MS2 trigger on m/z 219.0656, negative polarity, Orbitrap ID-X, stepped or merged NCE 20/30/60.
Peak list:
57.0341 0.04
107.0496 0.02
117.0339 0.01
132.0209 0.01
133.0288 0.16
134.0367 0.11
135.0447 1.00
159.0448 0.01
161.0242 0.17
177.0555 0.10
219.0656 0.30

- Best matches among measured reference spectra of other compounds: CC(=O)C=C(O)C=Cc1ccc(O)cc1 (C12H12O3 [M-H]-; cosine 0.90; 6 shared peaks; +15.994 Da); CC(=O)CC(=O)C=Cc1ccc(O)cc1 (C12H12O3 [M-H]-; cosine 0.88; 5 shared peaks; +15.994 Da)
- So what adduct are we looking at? [M-H]-
- What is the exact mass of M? 220.0736
- Possible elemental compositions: C10H14F2OS (-2.1 ppm), C13H13FS (+3.1 ppm), C12H12O4 (-3.1 ppm); 6 CHNOPSFCl formulas within 5 ppm
- Chemical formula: C12H12O4
- Write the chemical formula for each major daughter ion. 177.0555 C10H9O3-; 135.0447 C8H7O2-; 134.0367 C8H6O2-; 133.0288 C8H5O2-; 57.0341 C3H5O-
- From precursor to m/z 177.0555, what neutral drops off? C2H2O
- Which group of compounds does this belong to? Benzenoids > Phenols
- Compound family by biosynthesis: Shikimates and Phenylpropanoids; Diarylheptanoids; Linear diarylheptanoids
- Which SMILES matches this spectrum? CC(=O)C=C(O)C=Cc1ccc(O)c(O)c1
- Name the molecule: hispolon
- From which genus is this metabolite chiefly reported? Phellinus
